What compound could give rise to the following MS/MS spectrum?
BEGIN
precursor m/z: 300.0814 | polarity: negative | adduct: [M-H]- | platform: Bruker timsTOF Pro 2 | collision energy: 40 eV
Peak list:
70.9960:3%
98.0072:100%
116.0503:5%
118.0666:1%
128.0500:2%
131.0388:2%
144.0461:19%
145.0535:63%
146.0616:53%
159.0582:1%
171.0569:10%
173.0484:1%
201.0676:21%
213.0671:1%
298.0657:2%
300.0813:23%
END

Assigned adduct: [M-H]-. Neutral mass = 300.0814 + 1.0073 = 301.0887 Da.
Formula: C15H15N3O2S, +0.6 ppm, RDBE 10 (one of 44 candidates at 10 ppm).
Fragment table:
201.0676 C11H9N2O2-, loss of C4H5NS
146.0616 C9H8NO-, loss of C6H6N2OS
145.0535 C9H7NO-, loss of C6H7N2OS
144.0461 C9H6NO-, loss of C6H8N2OS
98.0072 C4H4NS-, loss of C11H10N2O2
Pretty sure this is Cc1csc(CNC(=O)c2ccc3c(c2)CCC(=O)N3)n1 - formula checks out as C15H15N3O2S.
